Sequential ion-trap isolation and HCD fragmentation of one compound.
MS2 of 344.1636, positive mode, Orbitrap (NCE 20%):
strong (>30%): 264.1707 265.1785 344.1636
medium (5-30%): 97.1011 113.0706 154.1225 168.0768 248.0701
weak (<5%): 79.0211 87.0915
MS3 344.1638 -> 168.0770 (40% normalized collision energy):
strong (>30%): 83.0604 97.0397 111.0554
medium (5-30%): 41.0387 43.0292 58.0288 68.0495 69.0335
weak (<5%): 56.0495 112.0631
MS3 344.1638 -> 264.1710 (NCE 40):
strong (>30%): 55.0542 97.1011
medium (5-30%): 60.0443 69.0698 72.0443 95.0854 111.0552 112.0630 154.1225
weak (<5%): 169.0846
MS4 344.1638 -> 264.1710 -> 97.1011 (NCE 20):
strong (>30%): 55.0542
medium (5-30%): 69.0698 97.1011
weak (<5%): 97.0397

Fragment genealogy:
C15H26N3O4S+ -(C8H16O2S)-> C7H10N3O2+
C15H26N3O4S+ -(CH4O2S)-> C14H22N3O2+ -(C7H9N3O2)-> C7H13+
Adduct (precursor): [M+H]+. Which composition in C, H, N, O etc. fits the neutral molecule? C15H25N3O4S. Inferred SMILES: CN(CC1CCCCC1)C(=O)c1nnc(C(C)(C)S(C)(=O)=O)o1.
